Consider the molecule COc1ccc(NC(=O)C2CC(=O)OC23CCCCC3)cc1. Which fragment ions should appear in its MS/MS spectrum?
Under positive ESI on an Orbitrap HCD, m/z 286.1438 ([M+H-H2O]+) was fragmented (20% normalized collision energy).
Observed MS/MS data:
[109.1012,28] (C8H13+), [124.0752,48] (C7H10NO+), [135.0797,51] (C9H11O+), [137.0956,41] (C9H13O+), [163.0750,100] (C10H11O2+), [181.0852,31] (C10H13O3+), [286.1429,54] (C17H20NO3+)
